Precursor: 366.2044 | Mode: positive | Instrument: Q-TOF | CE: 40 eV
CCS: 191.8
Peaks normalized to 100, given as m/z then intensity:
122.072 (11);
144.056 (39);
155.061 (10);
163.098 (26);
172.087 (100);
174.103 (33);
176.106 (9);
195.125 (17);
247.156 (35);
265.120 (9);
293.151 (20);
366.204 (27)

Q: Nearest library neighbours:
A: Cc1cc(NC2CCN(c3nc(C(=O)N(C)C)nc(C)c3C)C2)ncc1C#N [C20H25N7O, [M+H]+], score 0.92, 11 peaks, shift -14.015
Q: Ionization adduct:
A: [M+H]+
Q: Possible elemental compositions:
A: C19H23N7O (+2.0 ppm), C15H31N3O5S (-3.6 ppm), C15H29ClFN5O2 (-6.2 ppm), C13H28ClN7O3 (+8.0 ppm), C11H24FN9O4 (+9.8 ppm); 41 CHNOPSFCl formulas within 10 ppm
Q: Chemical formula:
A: C19H23N7O
Q: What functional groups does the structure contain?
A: amide; nitrile; pyridine; pyrrolidine; pyrimidine
Q: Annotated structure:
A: Cc1nc(C(=O)N(C)C)nc(N2CCC(Nc3ccc(C#N)cn3)C2)c1C
Q: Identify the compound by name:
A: 4-[(3R)-3-[(5-cyanopyridin-2-yl)amino]pyrrolidin-1-yl]-N,N,5,6-tetramethylpyrimidine-2-carboxamide
